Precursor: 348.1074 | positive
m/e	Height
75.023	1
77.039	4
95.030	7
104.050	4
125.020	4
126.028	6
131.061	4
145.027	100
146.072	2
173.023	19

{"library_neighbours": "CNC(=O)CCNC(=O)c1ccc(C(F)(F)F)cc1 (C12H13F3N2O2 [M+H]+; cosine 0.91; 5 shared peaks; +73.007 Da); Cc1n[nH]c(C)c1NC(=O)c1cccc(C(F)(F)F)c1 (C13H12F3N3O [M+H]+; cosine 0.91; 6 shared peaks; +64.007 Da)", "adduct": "[M+H]+", "neutral_mass": "347.0994", "formula": "C16H12F3N5O", "fragments": "145.027 C7H4F3+; 125.020 C7H3F2+; 77.039 C6H5+", "diagnostic_ions": "77.039 = phenyl", "smiles": "Cc1ccc(-n2cnnn2)cc1NC(=O)c1ccc(C(F)(F)F)cc1", "name": "N-[2-methyl-5-(1H-1,2,3,4-tetrazol-1-yl)phenyl]-4-(trifluoromethyl)benzamide", "instrument": "Bruker timsTOF Pro 2", "collision_energy": "60 eV", "ccs": "189.1"}
